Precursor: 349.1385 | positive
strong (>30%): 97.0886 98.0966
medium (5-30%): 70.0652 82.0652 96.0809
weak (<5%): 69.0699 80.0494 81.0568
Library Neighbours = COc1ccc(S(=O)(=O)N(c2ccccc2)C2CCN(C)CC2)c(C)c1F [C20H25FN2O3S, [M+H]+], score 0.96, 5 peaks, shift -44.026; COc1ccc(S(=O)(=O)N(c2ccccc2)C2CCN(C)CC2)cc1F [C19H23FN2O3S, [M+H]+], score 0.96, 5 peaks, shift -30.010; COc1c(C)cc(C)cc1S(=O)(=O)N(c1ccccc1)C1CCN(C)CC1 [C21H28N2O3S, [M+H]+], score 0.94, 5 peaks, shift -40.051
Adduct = [M+H]+
Formula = C18H21FN2O2S
Fragments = 98.0966 C6H12N+, 97.0886 C6H11N+, 96.0809 C6H10N+, 82.0652 C5H8N+, 70.0652 C4H8N+
Groups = tertiary amine; aniline nitrogen; sulfonamide; benzene ring; piperidine; aryl fluoride
Smiles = CN1CCC(N(c2ccccc2)S(=O)(=O)c2cccc(F)c2)CC1
Instrument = Bruker timsTOF Pro 2
Collision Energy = 40 eV
Ccs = 174.1
